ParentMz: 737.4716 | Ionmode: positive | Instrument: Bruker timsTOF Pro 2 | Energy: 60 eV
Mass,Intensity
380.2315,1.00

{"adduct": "[2M+Na]+", "neutral_mass": "357.2416", "formula": "C21H31N3O2", "fragments": "380.2315 C21H31N3NaO2+"}
